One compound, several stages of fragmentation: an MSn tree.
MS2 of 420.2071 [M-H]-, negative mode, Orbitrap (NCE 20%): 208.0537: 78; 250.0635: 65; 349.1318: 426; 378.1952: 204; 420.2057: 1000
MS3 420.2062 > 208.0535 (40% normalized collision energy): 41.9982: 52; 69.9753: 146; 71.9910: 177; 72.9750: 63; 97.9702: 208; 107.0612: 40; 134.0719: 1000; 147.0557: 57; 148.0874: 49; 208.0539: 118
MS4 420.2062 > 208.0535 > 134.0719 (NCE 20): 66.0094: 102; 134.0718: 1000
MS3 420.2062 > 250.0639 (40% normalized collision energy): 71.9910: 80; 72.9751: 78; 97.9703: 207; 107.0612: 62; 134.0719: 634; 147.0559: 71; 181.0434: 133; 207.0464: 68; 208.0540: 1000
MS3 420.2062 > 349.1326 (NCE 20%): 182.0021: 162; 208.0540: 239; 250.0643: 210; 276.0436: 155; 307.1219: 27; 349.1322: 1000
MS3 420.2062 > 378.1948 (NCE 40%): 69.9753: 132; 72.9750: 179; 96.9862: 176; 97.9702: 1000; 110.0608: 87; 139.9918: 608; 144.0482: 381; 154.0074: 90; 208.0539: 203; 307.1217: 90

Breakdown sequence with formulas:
C20H30N5O3S- -(C11H20N2O2)-> C9H10N3OS-
C20H30N5O3S- -(C4H9N)-> C16H21N4O3S-
C20H30N5O3S- -(C2H2O)-> C18H28N5O2S-
Suggest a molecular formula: C20H31N5O3S. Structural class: N-arylamides. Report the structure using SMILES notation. C(CCC)NC(=O)C1CCN(c2nc(NC(C)=O)c(C(=O)N3CCCC3)s2)CC1. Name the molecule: N-BUTYL-1-[4-ACETAMIDO-5-(PYRROLIDINE-1-CARBONYL)-1,3-THIAZOL-2-YL]PIPERIDINE-4-CARBOXAMIDE.
